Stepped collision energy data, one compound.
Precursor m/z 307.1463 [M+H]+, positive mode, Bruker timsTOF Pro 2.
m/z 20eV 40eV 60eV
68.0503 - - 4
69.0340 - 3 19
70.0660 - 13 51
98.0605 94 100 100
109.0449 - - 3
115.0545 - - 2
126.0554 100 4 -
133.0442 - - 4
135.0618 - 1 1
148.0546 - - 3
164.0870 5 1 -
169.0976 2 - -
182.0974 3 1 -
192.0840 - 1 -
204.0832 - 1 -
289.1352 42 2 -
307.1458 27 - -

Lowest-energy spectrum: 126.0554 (C6H8NO2+) on top. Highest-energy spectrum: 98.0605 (C5H8NO+) on top.
1. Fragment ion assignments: 289.1352 C16H18FN2O2+; 126.0554 C6H8NO2+; 98.0605 C5H8NO+; 70.0660 C4H8N+; 69.0340 C4H5O+
2. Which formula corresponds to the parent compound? C16H19FN2O3
3. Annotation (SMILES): N1(CC(=O)N2CCOC(c3ccc(F)cc3)C2)CCCC1=O
